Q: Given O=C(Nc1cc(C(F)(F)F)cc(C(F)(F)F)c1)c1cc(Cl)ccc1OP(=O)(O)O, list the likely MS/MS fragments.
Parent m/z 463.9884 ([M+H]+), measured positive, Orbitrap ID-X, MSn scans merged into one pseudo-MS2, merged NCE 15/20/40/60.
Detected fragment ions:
TALL (30-100%): m/z 154.989 [C7H4ClO2+] / 234.956 [C7H5ClO5P+]
MEDIUM (5-30%): m/z 99.000 [C5H4Cl+]
SHORT (0-5%): m/z 72.984 / 126.994 [C5H4O2P+] / 145.005 / 161.045 / 190.966 [C6H5ClO3P+] / 208.977 [C6H7ClO4P+] / 210.034 [C8H5F5N+] / 230.040 [C8H6F6N+]
